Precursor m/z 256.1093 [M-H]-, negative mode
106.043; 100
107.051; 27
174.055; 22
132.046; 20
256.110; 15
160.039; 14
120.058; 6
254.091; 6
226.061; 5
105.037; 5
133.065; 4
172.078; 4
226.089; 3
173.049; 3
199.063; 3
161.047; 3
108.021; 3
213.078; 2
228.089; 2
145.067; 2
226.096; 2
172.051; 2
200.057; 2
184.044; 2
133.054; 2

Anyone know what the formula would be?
C14H15N3O2
What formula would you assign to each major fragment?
226.061 C12H8N3O2-; 174.055 C10H8NO2-; 160.039 C9H6NO2-; 132.046 C8H6NO-; 107.051 C7H7O-
Assigned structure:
Cc1ccc(C(=O)N2CCCc3n[nH]cc32)cc1O
Compound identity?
2-methyl-5-{2H,4H,5H,6H,7H-pyrazolo[4,3-b]pyridine-4-carbonyl}phenol
Instrument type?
Bruker timsTOF Pro 2
Which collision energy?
40 eV
CCS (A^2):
164.6
